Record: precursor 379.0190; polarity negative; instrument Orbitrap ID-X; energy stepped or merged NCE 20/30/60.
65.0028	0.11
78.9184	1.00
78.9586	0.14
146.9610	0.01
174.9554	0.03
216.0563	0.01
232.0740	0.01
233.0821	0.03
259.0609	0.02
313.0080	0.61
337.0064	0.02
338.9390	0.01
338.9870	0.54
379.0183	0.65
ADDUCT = [M-H]-
FORMULA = C18H13BrN4O
FRAGMENTS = 338.9870 C15H8BrN4O-; 313.0080 C14H10BrN4-; 78.9184 Br-; 65.0028 C4HO-
RDBE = 14
CLASS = Diazanaphthalenes / Benzodiazines
SMILES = CC#CC(=O)Nc1ccc2ncnc(Nc3cccc(Br)c3)c2c1
